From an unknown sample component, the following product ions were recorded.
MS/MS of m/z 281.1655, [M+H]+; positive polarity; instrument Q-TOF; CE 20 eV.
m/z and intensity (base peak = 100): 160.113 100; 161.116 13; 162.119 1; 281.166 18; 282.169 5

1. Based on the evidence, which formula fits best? C18H20N2O
2. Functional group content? amide; tertiary amine; benzene ring
3. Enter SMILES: CC(C(=O)Nc1ccccc1)N1CCc2ccccc2C1
